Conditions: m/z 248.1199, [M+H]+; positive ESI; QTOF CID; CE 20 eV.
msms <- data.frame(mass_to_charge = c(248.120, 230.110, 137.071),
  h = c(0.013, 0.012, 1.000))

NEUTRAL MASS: 247.1121
CANDIDATE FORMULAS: C13H14FN3O (+2.2 ppm), C11H19FNO2P (-4.5 ppm), C8H14F5N3 (+7.4 ppm), C8H17N5O2S (+9.4 ppm); 12 CHNOPSFCl formulas within 10 ppm
FORMULA: C13H14FN3O
FRAGMENTS: 137.071 C7H9N2O+
GROUPS: amide; benzene ring; pyrazole; aryl fluoride
NAME: N-(4-fluorophenyl)-3-propyl-1H-pyrazole-5-carboxamide
SMILES: CCCc1cc(C(=O)Nc2ccc(F)cc2)[nH]n1
